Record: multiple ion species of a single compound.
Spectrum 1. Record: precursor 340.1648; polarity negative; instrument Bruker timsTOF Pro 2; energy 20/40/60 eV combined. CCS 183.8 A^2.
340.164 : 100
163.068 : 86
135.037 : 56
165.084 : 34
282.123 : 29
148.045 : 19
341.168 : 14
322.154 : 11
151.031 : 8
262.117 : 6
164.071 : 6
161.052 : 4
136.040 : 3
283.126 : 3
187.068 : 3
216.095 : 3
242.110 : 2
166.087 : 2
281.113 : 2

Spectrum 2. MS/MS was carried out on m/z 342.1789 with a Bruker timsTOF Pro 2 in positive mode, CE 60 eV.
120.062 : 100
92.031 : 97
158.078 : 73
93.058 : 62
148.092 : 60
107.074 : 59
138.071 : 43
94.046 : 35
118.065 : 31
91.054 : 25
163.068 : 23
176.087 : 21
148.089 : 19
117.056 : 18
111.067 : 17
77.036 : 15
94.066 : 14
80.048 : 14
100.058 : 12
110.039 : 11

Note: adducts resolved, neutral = 341.1721 from 340.1648 as [M-H]-; 341.1716 from 342.1789 as [M+H]+.
{"formula": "C17H22F3N3O", "fragments": "from the [M-H]- precursor, 282.123 C14H15F3N3-; 165.084 C9H10FN2-; 163.068 C9H8FN2-; 148.045 C8H5FN2-; 135.037 C7H4FN2-", "smiles": "O=C(Nc1ccc(F)cc1NC1CC1)C1CCN(CC(F)F)CC1"}
